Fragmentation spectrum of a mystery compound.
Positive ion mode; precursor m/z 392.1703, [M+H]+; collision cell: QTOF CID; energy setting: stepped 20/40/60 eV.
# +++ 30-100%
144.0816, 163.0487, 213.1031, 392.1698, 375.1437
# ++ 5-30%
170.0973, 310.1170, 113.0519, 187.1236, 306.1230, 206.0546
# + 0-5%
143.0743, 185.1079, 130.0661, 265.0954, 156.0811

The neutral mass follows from [M+H]+ as 392.1703 - 1.0073 = 391.1630 Da.
Tolerance 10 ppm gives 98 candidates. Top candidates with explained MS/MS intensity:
C15H22N9O2P -1.0 ppm, 92%
C16H22ClN9O -1.4 ppm, 89%
C19H20F3N5O +2.6 ppm, 100%
C21H21N5O3 -3.6 ppm, 97%
Preferred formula C19H20F3N5O -- +2.6 ppm, RDBE 11, strongest fragment support.
Annotated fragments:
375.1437 C19H18F3N4O+, loss of ammonia (H3N)
310.1170 C15H15F3N3O+, loss of C4H6N2
213.1031 C13H13N2O+, loss of C6H8F3N3
206.0546 C7H7F3N3O+, loss of C12H14N2
185.1079 C12H13N2+, loss of C7H8F3N3O
163.0487 C6H6F3N2+, loss of C13H15N3O
156.0811 C11H10N+, loss of C8H11F3N4O
Fragment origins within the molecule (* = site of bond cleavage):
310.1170 *C(NC(=O)N1CCCn2c(cc3ccccc32)C1)C(F)(F)F
213.1031 *C(=O)N1CCCn2c(cc3ccccc32)C1
206.0546 *C(=O)NC(c1cnn(C)c1)C(F)(F)F
185.1079 *N1CCCn2c(cc3ccccc32)C1
The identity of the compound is Cn1cc(C(NC(=O)N2CCCn3c(cc4ccccc43)C2)C(F)(F)F)cn1, formula C19H20F3N5O.
